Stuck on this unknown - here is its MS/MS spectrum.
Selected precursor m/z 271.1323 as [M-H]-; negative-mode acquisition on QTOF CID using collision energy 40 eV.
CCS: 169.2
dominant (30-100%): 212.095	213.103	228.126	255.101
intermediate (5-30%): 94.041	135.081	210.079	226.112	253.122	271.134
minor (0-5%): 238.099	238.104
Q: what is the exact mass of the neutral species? 272.1386. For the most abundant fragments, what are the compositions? 255.101 C12H11N6O-; 228.126 C12H14N5-; 226.112 C12H12N5-; 212.095 C11H10N5-; 94.041 C4H4N3-. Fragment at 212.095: C11H10N5-. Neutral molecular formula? C13H16N6O. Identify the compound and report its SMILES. N(C(=O)c1nccnc1N)c1cnc(C(C)(C)C)nc1.
